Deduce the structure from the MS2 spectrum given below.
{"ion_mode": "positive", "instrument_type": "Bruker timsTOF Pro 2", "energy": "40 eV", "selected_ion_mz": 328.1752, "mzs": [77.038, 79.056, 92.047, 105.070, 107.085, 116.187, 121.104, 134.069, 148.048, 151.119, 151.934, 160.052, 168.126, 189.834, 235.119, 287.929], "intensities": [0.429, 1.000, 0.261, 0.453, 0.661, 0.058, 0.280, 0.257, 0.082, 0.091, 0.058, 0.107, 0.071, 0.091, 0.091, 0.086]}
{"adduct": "[M+H]+", "neutral_mass": "327.1695", "precursor_ion": "C17H22N5O2+", "fragments": "107.085 C8H11+; 105.070 C8H9+; 79.056 C6H7+", "diagnostic_ions": "77.038 = phenyl", "formula": "C17H21N5O2", "rdbe": "10", "groups": "amide; benzene ring", "smiles": "O=C(CC1CCC2(CCC2)CO1)Nc1cccc(-c2nnn[nH]2)c1"}
